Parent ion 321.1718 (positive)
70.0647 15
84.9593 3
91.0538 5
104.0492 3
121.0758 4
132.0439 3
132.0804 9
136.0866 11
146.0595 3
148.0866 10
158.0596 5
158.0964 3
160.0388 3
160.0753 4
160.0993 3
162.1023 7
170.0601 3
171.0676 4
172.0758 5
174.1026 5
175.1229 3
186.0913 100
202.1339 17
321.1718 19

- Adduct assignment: [M+H]+
- Which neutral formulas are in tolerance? C19H20N4O (+2.5 ppm), C18H25ClN2O (-3.2 ppm), C19H28S2 (+4.0 ppm); 17 CHNOPSFCl formulas within 5 ppm
- Molecular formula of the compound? C19H20N4O
- Compound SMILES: c1ccc2oc(C3CCCN(c4ncnc5c4CCC5)C3)nc2c1
- Instrument: Orbitrap ID-X
- Energy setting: 60% (normalized)
